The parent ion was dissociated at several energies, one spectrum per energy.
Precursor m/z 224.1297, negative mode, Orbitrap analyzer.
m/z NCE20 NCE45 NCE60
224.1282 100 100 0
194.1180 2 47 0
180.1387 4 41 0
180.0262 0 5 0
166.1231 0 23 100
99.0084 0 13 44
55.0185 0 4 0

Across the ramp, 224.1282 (C12H18NO3-) is the base peak at the low end and 166.1231 (C10H16NO-) at the high end.
Which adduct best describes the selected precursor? [M-H]-
Molecular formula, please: C12H19NO3
Compound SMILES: O=C(O)C1CC(=O)N(C2CCCCCC2)C1
Which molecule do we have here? 1-cycloheptyl-5-oxopyrrolidine-3-carboxylic acid
